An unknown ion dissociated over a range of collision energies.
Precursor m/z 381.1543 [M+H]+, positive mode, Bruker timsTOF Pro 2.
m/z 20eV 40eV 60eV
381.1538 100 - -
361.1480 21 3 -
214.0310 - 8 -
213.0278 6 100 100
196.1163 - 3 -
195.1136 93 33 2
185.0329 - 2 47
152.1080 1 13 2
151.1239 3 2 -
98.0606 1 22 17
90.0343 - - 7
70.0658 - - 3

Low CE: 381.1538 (C18H20F3N4O2+) most intense. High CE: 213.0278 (C9H4F3N2O+) most intense.
Which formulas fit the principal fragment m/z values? 361.1480 C18H19F2N4O2+; 213.0278 C9H4F3N2O+; 195.1136 C10H15N2O2+; 185.0329 C8H4F3N2+; 98.0606 C5H8NO+. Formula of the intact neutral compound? C18H19F3N4O2. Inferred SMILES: O=C1CCCN1CC1CCN(C(=O)c2c(C(F)(F)F)nc3ccccn23)C1.
